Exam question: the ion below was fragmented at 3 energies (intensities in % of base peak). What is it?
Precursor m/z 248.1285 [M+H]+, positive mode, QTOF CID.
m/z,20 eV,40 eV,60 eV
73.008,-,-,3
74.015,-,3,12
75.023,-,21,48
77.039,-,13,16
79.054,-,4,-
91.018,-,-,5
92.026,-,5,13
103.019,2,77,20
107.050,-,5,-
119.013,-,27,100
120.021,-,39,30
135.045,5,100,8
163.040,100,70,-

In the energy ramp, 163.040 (C9H7O3+) starts as the base peak and 119.013 (C7H3O2+) ends as it.
Question: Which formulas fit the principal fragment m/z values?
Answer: 163.040 C9H7O3+; 135.045 C8H7O2+; 120.021 C7H4O2+; 119.013 C7H3O2+; 103.019 C7H3O+; 92.026 C6H4O+; 77.039 C6H5+; 75.023 C6H3+
Question: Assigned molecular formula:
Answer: C14H17NO3
Question: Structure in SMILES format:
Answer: CCN(C(=O)c1ccc(C(=O)OC)cc1)C1CC1
Question: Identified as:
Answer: methyl 4-[cyclopropyl(ethyl)carbamoyl]benzoate
